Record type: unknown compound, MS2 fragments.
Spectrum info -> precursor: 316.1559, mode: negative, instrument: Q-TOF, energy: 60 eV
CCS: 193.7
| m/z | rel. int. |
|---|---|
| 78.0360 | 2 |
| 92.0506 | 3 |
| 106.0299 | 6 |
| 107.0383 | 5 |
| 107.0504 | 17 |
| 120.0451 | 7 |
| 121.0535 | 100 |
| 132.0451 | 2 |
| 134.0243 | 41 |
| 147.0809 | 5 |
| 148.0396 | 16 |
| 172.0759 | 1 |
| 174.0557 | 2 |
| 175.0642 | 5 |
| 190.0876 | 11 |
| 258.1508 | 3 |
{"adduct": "[M-H]-", "formula": "C18H23NO4", "groups": "carboxylic acid, amide, benzene ring", "name": "2-[4-(1,4-dimethylcyclohex-3-ene-1-amido)-3-methylphenoxy]acetic acid", "smiles": "CC1=CCC(C)(C(=O)Nc2ccc(OCC(=O)O)cc2C)CC1"}
